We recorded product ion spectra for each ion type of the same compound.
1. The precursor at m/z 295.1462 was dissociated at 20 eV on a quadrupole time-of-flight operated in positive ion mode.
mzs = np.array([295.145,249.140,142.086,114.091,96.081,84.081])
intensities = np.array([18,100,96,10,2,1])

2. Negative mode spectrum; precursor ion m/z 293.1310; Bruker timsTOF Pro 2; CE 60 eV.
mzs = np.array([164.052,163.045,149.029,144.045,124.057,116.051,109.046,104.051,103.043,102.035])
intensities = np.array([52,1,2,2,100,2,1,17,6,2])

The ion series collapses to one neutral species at 294.1389 from 295.1462 as [M+H]+; 294.1383 from 293.1310 as [M-H]-.
formula: C15H19FN2O3
fragments: from the [M-H]- precursor, 164.052 C9H7FNO-, 124.057 C7H7FN-, 104.051 C7H6N-, 103.043 C7H5N-
smiles: Cc1ccc(NC(=O)CN2CCCC2(C)C(=O)O)c(F)c1
name: 1-{[(2-fluoro-4-methylphenyl)carbamoyl]methyl}-2-methylpyrrolidine-2-carboxylic acid
